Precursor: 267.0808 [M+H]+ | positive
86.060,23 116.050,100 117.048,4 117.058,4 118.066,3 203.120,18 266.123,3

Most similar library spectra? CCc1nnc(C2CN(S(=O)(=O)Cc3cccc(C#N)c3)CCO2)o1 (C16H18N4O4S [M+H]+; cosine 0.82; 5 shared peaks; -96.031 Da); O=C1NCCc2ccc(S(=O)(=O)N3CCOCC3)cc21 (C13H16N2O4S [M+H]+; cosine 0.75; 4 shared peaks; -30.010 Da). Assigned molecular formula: C12H14N2O3S. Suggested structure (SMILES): N#Cc1ccccc1CS(=O)(=O)N1CCOCC1. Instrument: Bruker timsTOF Pro 2. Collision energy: 20 eV. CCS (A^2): 150.0.
